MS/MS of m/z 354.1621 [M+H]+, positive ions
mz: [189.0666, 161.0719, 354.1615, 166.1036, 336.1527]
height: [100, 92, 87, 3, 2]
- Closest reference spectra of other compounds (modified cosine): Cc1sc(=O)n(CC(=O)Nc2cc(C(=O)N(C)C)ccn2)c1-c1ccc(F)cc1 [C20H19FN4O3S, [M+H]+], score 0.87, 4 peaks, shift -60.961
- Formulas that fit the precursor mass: C20H20FN3O2 (+2.5 ppm), C12H21F6N3O2 (+2.9 ppm), C13H25FN3O5P (+9.2 ppm); 54 CHNOPSFCl formulas within 10 ppm
- Elemental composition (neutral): C20H20FN3O2
- Peak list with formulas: 189.0666 C10H9N2O2+
- functional_groups: amide; benzene ring; pyrrolidine; imidazole; aryl fluoride
- Best-matching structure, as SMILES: Cn1c(=O)n(CC(=O)N2CCCC2c2cccc(F)c2)c2ccccc21
- Substance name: 1-{2-[2-(3-fluorophenyl)pyrrolidin-1-yl]-2-oxoethyl}-3-methyl-2,3-dihydro-1H-1,3-benzodiazol-2-one
- Which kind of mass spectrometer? Bruker timsTOF Pro 2
- Which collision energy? 20 eV
- Collision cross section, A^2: 176.8
